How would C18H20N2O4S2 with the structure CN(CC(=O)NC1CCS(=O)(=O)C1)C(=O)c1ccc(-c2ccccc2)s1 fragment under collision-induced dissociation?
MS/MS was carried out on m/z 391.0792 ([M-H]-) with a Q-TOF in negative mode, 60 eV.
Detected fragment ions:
over 30%: 98.013. 5 to 30%: 63.964 [O2S-], 78.987 [CH3O2S-], 113.035 [C4H5N2O2-], 159.027 [C10H7S-].
Collision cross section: 197.8
